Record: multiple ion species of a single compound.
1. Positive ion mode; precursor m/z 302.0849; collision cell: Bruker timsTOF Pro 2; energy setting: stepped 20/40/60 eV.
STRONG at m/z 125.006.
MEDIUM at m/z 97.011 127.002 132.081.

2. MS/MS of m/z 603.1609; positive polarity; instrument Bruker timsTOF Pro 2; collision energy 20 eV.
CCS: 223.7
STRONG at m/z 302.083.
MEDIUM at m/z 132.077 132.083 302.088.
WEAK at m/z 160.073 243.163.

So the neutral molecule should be 301.0776 from 302.0849 as [M+H]+, 301.0768 from 603.1609 as [2M+H]+.
1. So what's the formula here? C16H15NO3S
2. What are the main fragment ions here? from the [2M+H]+ precursor, 302.083 C16H16NO3S+
3. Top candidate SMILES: Cc1ccc(C(=O)N2CCC(C(=O)O)c3ccccc32)s1
